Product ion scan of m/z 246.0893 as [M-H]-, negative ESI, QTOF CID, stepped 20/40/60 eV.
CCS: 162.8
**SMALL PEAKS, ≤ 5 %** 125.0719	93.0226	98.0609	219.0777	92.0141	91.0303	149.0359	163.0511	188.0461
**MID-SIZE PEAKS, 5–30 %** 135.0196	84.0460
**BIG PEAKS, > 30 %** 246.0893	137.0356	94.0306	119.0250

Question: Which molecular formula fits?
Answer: C12H13N3O3
Question: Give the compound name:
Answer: N-[(3,5-dimethyl-1,2-oxazol-4-yl)methyl]-6-hydroxypyridine-3-carboxamide
Question: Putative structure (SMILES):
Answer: Cc1noc(C)c1CNC(=O)c1ccc(O)nc1
